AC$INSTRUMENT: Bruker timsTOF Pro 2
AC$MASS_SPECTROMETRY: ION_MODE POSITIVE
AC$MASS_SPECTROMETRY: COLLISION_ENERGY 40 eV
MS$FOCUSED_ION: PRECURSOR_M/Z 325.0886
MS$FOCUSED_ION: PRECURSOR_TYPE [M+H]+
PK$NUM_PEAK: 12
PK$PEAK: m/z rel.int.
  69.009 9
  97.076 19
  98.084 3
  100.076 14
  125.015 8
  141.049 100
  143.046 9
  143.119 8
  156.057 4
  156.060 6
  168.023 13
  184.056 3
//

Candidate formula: C12H16N6OS2. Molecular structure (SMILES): CN(C)c1nc(CNC(=O)Nc2nnc(C3CC3)s2)cs1. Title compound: 1-(5-cyclopropyl-1,3,4-thiadiazol-2-yl)-3-{[2-(dimethylamino)-1,3-thiazol-4-yl]methyl}urea.
